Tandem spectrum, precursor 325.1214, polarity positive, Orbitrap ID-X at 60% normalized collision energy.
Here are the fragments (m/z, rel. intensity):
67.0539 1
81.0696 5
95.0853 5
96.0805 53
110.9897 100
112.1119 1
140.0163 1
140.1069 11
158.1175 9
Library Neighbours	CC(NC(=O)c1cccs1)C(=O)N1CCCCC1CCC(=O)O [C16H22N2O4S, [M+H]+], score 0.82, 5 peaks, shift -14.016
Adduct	[M+H]+
Neutral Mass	324.1144
Formula	C15H20N2O4S
Groups	carboxylic acid, amide, piperidine, thiophene
Smiles	O=C(O)CCC1CCCN(C(=O)CNC(=O)c2cccs2)C1
